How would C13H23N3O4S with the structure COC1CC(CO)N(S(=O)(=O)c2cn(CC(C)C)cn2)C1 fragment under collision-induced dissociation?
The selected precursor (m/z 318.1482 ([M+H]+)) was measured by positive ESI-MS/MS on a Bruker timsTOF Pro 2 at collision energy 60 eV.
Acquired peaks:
# 30-100%
80.050 [C5H6N+]; 82.066 [C5H8N+]; 130.992 [C3H3N2O2S+]
# 5-30%
68.051 [C4H6N+]; 81.045 [C4H5N2+]; 87.002 [C2H3N2S+]; 96.081 [C6H10N+]; 98.061 [C5H8NO+]; 99.001 [C3H3N2S+]; 100.076 [C5H10NO+]; 107.061 [C6H7N2+]; 114.997 [C3H3N2OS+]; 124.099 [C7H12N2+]; 149.003; 171.060 [C7H11N2OS+]; 187.054 [C7H11N2O2S+]
